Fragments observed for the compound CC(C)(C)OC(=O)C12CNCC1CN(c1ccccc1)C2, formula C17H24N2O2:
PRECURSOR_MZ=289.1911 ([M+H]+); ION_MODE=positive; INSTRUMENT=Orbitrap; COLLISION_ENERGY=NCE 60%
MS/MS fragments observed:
strong (>30%): 158.096 [C11H12N+] 186.091 [C12H12NO+]
medium (5-30%): 44.049 [C2H6N+] 57.070 [C4H9+] 67.054 [C5H7+] 82.065 [C5H8N+] 104.049 [C7H6N+] 106.065 [C7H8N+] 110.060 [C6H8NO+] 120.080 [C8H10N+] 143.073 [C10H9N+]
weak (<5%): 130.065 [C9H8N+] 144.081 [C10H10N+] 158.060 [C10H8NO+] 170.096 [C12H12N+] 172.076 [C11H10NO+]
